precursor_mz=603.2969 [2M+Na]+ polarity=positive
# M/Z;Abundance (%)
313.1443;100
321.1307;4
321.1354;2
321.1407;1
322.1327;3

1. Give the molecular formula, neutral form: C15H19FN4O
2. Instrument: Bruker timsTOF Pro 2
3. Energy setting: 40 eV
4. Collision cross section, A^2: 243.9
